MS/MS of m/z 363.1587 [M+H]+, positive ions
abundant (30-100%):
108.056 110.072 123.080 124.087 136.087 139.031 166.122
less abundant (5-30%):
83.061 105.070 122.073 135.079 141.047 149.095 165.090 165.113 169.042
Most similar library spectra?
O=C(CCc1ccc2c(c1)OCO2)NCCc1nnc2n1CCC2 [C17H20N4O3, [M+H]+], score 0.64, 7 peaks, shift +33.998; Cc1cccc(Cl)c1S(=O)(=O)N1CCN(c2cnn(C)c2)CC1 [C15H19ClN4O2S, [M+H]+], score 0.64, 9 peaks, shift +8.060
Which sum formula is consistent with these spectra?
C18H23ClN4O2
Main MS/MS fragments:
136.087 C7H10N3+, 124.087 C6H10N3+, 123.080 C8H11O+
Seeing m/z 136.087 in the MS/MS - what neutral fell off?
C11H14ClNO2
2D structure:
Cc1cc(OCC(=O)N2CCN(c3cnn(C)c3)CC2)cc(C)c1Cl
MS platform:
Bruker timsTOF Pro 2
Collision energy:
40 eV
Collision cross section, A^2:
178.0
